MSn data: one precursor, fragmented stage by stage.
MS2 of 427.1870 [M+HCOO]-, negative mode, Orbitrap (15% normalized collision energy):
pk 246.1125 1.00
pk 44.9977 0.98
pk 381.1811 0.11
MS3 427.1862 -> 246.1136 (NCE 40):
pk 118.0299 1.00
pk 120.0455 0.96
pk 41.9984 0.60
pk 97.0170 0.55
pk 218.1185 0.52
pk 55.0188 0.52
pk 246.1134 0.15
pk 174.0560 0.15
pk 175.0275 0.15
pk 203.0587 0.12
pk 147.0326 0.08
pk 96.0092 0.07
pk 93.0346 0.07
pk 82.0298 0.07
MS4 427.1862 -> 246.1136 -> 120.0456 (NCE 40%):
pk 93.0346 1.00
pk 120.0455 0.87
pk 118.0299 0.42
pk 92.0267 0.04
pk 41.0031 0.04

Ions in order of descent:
C23H27N2O6- -(C9H11NO3)-> C14H16NO3- -(C7H10O2)-> C7H6NO-
formula: C22H26N2O4
smiles: CCCOc1ccc(CNC(=O)C2CC(=O)N(c3ccc(OC)cc3)C2)cc1
